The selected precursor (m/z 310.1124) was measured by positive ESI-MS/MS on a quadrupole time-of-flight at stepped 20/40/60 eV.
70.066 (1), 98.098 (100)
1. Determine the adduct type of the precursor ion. [M+H]+
2. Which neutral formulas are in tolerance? C10H14F3N5O3 (+0.8 ppm), C11H18F2N3O3P (-0.8 ppm), C15H17ClFN3O (+2.3 ppm), C18H16ClN3 (+6.0 ppm), C11H21FN3O2PS (-8.1 ppm); 40 CHNOPSFCl formulas within 10 ppm
3. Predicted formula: C15H17ClFN3O
4. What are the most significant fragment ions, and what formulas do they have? 98.098 C6H12N+
5. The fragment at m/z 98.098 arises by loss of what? C9H6ClFN2O
6. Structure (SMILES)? C1CCC1N(C)Cc1nc(Cc2cccc(Cl)c2F)no1
